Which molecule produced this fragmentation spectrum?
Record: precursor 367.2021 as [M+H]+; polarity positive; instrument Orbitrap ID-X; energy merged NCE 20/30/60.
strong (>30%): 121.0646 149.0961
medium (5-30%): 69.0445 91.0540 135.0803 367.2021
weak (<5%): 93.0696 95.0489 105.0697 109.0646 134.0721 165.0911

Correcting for [M+H]+, the parent compound comes out at 367.2021 - 1.0073 = 366.1948 Da.
For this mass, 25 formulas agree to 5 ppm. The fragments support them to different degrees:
C15H26N8OS -0.6 ppm, 100%
C22H26N2O3 +1.3 ppm, 100%
C19H27FN2O4 -1.8 ppm, 100%
C12H24F2N8O3 +2.4 ppm, 100%
C17H27ClN6O +3.6 ppm, 100%
Rather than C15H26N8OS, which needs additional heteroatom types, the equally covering C22H26N2O3 is selected (+1.3 ppm, RDBE 11).
Main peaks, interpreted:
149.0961 C10H13O+, loss of C12H14N2O2
135.0803 C9H11O+, loss of C13H16N2O2
121.0646 C8H9O+, loss of C14H18N2O2; methoxybenzyl
91.0540 C7H7+, loss of C15H20N2O3; benzyl/tropylium
69.0445 C3H5N2+, loss of C19H22O3
Into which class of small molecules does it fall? Benzene and substituted derivatives / Benzylethers
Everything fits COc1ccc(CCCOC(Cn2ccnc2)c2ccc(OC)cc2)cc1, a C22H26N2O3 molecule.
